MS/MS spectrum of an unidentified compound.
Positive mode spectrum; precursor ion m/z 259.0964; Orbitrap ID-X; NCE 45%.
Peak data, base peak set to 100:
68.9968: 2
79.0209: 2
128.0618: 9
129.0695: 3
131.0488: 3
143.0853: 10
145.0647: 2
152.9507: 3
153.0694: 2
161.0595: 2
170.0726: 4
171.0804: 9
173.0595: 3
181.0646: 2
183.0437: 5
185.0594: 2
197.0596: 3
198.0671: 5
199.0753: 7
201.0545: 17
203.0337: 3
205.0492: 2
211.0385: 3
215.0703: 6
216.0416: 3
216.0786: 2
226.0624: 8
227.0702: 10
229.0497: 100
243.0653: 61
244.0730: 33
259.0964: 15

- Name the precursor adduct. [M+H]+
- What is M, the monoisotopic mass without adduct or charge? 258.0892
- Elemental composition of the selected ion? C15H15O4+
- m/z 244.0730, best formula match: C14H12O4+
- What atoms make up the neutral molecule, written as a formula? C15H14O4
- Index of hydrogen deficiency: 9
- Identity: Luvangetin
- Tentative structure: COc1c2c(cc3ccc(=O)oc13)C=CC(C)(C)O2
